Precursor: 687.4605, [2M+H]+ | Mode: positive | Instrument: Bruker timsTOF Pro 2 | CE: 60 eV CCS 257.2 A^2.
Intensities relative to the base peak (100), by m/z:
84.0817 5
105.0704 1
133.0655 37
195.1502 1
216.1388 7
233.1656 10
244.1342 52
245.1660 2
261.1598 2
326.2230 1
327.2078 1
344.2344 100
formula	C20H29N3O2
smiles	C1CCN(C(=O)C2CCCN(C(=O)c3cc(C)cc(C)c3)C2)CC1N
